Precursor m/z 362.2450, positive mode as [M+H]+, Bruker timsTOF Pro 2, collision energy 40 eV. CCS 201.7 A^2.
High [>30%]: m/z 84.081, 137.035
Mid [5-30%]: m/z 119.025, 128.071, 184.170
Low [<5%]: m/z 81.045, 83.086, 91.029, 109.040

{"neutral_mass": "361.2365", "candidate_formulas": "C18H36NO4P (-1.3 ppm), C20H31N3O3 (+3.3 ppm), C20H34ClF2N (+8.1 ppm); 20 CHNOPSFCl formulas within 10 ppm", "formula": "C20H31N3O3", "precursor_ion": "C20H32N3O3+", "groups": "urea, pyridine, piperidine", "smiles": "c1ccnc(OC(C)C)c1NC(=O)N1CCC(OCC2CCCC2)CC1"}
